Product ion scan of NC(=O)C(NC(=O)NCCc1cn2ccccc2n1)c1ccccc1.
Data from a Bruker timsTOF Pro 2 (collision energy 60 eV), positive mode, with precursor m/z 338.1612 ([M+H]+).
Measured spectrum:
**major, over 30%** 132.0690 [C8H8N2+]; 145.0764 [C9H9N2+]
**moderate, 5 to 30%** 78.0343; 106.0660 [C7H8N+]; 131.0608 [C8H7N2+]; 188.0827 [C10H10N3O+]
**minor, up to 5%** 79.0546 [C6H7+]; 117.0578 [C8H7N+]
CCS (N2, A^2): 178.1
